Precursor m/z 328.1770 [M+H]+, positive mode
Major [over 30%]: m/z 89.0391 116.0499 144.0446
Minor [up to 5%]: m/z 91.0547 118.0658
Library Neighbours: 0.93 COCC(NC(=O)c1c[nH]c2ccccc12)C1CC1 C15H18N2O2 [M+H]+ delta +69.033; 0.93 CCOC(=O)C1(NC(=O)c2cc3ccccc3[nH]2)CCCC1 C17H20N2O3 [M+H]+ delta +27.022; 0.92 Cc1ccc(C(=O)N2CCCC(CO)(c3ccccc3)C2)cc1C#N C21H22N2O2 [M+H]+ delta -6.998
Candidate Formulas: C17H21N5O2 (+0.6 ppm), C13H27ClFN3O3 (-8.5 ppm), C9H22FN7O5 (+9.4 ppm); 28 CHNOPSFCl formulas within 10 ppm
Formula: C17H21N5O2
Fragments: 144.0446 C9H6NO+, 118.0658 C8H8N+, 116.0499 C8H6N+
Smiles: CN(C)Cc1nc(C(C)(C)NC(=O)c2cc3ccccc3[nH]2)no1
Instrument: Bruker timsTOF Pro 2
Collision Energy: 60 eV
Ccs: 183.1
